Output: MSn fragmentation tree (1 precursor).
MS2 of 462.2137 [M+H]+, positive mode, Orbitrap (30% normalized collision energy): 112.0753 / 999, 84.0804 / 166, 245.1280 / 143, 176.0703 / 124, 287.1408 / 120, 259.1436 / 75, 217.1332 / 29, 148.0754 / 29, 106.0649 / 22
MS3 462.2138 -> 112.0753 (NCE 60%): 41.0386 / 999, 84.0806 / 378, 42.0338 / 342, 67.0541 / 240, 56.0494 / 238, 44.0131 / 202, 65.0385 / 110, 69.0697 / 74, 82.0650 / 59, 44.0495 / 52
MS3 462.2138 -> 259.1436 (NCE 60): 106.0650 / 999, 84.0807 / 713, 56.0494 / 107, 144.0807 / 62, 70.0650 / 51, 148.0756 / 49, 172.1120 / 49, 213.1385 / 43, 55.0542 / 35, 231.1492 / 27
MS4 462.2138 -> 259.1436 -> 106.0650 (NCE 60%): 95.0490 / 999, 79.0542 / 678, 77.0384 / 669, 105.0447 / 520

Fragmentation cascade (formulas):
C25H28N5O4+ -(C19H18N4O3)-> C6H10NO+
C25H28N5O4+ -(C10H9N3O2)-> C15H19N2O2+ -(C8H11NO2)-> C7H8N+
- what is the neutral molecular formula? C25H27N5O4
- Likely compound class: Azoles / Oxadiazoles
- SMILES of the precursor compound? CC(=O)Nc1ccc(CC(=O)N2CCCC(c3nc(-c4ccc(NC(C)=O)cc4)no3)C2)cc1
- Title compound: N-[4-(5-{1-[2-(4-ACETAMIDOPHENYL)ACETYL]PIPERIDIN-3-YL}-1,2,4-OXADIAZOL-3-YL)PHENYL]ACETAMIDE
